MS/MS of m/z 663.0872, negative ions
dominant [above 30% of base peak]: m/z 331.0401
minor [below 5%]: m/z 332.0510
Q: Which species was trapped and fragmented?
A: [2M-H]-
Q: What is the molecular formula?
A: C15H12N2O5S
Q: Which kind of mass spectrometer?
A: Bruker timsTOF Pro 2
Q: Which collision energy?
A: 40 eV
Q: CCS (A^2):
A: 225.5
